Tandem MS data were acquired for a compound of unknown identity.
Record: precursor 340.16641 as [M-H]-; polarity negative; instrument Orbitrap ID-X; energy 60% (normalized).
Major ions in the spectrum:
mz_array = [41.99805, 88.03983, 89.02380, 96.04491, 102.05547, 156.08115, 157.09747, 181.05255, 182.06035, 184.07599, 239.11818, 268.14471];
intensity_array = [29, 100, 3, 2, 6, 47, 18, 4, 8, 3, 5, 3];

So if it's [M-H]-, the molecule itself is 340.16641 + 1.0073 = 341.1737 Da.
For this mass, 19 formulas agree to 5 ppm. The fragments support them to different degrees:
C9H21F2N9O3 +0.4 ppm, 96%
C19H23N3O3 -0.7 ppm, 100%
C10H25FN7O3P -1.1 ppm, 98%
Highest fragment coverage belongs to C19H23N3O3, which deviates by -0.7 ppm and has RDBE 10.
Explained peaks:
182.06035 C12H8NO-, loss of C7H14N2O2
157.09747 C7H13N2O2-, loss of C12H9NO
156.08115 C11H10N-, loss of C8H12N2O3
88.03983 C3H6NO2-, loss of C16H16N2O
41.99805 CNO-, loss of C18H22N2O2; cyanate
Fragments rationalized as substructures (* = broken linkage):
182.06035 *C(=O)c1c[nH]cc1Cc1ccccc1
157.09747 *N1CCN(C(=O)COC)CC1
156.08115 *c1c[nH]cc1Cc1ccccc1
88.03983 *N(*)C(=O)COC
We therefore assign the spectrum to COCC(=O)N1CCN(C(=O)c2c[nH]cc2Cc2ccccc2)CC1, a compound of formula C19H23N3O3.
